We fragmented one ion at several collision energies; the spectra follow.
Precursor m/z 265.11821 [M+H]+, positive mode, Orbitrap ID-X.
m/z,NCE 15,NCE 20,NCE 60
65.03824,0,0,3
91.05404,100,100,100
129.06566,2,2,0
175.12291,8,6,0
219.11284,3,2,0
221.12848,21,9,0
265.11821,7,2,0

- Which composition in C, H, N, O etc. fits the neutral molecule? C13H16N2O4
- In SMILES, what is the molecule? O=C(O)C1CN(C(=O)OCc2ccccc2)CCN1
